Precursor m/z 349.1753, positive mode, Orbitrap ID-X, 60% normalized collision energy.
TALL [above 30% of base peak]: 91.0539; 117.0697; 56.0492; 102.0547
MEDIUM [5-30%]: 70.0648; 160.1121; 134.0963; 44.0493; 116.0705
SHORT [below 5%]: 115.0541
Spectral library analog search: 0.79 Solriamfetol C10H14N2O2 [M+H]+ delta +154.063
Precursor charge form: [M+H]+
Which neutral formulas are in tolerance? C18H24N2O5 (-1.4 ppm), C11H27ClF2N6S (+1.6 ppm), C18H30ClFOS (-2.8 ppm), C13H27F3N2O3S (-4.1 ppm); 27 CHNOPSFCl formulas within 5 ppm
Identify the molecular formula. C18H24N2O5
Any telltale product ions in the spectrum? 91.0539 = benzyl/tropylium; 70.0648 = pyrrolinium (proline/pyrrolidine immonium)
What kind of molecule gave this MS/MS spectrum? Carboxylic acids and derivatives / Amino acids, peptides, and analogues
Elucidated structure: C(=O)(O)C(CCc1ccccc1)NC(C)C(=O)N1CCCC1C(=O)O
Can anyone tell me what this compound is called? Enalaprilat
